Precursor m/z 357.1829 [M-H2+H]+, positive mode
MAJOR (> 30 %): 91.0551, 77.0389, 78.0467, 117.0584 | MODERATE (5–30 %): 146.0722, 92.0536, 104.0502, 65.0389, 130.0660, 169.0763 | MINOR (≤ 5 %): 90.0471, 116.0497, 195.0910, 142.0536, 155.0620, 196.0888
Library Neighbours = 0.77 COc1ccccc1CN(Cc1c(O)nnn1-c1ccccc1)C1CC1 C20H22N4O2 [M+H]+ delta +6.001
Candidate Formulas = C18H31FN2S2 (0.0 ppm), C19H31ClO4 (+0.5 ppm), C23H25F3 (+1.2 ppm), C21H22N6 (+1.9 ppm), C14H27N6O3P (+8.5 ppm); 53 CHNOPSFCl formulas within 10 ppm
Formula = C21H22N6
Fragments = 91.0551 C7H7+, 78.0467 C6H6+, 77.0389 C6H5+
Rdbe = 14
Smiles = c1nn(-c2ccccc2C)c(CC)c1NCc1cnnn1-c1ccccc1
Instrument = Bruker timsTOF Pro 2
Collision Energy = 60 eV
Ccs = 196.8
